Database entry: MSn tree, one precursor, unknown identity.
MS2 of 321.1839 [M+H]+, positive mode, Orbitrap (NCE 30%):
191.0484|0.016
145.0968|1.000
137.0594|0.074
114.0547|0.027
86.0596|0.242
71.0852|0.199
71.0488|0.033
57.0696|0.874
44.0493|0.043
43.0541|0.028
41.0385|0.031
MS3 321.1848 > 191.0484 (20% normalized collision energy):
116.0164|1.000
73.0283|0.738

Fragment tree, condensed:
C14H29N2O4S+ -(C8H18O)-> C6H11N2O3S+
{"formula": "C14H28N2O4S", "smiles": "CNC(=O)C1CN(S(=O)(=O)CC(C(C)C)C(C)C)CCO1"}
